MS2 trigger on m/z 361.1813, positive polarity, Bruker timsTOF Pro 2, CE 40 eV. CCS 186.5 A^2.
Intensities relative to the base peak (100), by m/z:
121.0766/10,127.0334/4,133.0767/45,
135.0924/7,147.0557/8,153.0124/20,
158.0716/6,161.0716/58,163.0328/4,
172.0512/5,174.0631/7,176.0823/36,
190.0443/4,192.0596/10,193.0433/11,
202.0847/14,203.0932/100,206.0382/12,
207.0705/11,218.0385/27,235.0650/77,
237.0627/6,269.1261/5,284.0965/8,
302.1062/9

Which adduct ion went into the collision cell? [M+H]+. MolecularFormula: C17H24N6OS. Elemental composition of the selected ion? C17H25N6OS+. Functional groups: amide, pyrazole. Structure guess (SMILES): CC(C)NC(=O)c1cnn2c1CC(CNc1nc(C3CC3)ns1)CC2.
